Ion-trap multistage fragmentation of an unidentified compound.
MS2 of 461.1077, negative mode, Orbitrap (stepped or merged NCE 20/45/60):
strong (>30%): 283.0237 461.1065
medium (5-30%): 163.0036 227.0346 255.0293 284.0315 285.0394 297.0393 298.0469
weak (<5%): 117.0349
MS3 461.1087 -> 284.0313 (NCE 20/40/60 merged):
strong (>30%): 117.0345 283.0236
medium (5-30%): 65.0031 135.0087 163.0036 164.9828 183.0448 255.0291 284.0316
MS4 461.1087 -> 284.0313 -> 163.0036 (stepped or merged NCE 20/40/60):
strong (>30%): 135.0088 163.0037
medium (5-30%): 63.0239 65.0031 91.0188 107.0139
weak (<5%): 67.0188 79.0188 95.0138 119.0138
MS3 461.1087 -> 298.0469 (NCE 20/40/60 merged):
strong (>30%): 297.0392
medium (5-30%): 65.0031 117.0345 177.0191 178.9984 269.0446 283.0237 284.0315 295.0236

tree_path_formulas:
C22H21O11- -(C7H13O5)-> C15H8O6-
C22H21O11- -(C6H11O5)-> C16H10O6-
State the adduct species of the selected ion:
[M-H]-
Molecular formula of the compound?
C22H22O11
Proper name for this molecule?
Homoplantaginin
Assigned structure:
COc1c(OC2OC(CO)C(O)C(O)C2O)cc2oc(-c3ccc(O)cc3)cc(=O)c2c1O
In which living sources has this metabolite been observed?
Salvia rosmarinus, Scutellaria albida, Salvia officinalis, Eriocaulon buergerianum and others
